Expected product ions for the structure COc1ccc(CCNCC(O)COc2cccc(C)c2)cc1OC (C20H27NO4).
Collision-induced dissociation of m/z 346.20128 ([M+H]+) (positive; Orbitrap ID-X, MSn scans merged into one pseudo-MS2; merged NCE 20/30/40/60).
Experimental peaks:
77.03846:7[C6H5+] 78.04632:4[C6H6+] 79.05412:15[C6H7+] 91.05415:22[C7H7+] 95.04904:13[C6H7O+] 103.05417:10[C8H7+] 105.06983:12[C8H9+] 107.04905:11[C7H7O+] 119.04913:9[C8H7O+] 121.06476:10[C8H9O+] 133.06474:6[C9H9O+] 134.07258:12[C9H10O+] 135.04396:15[C8H7O2+] 150.06745:31[C9H10O2+] 165.09093:100[C10H13O2+] 346.20075:15[C20H28NO4+]
